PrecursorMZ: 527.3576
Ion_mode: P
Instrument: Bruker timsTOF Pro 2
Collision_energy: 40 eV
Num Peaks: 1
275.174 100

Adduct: [2M+Na]+
Formula: C14H24N2O2
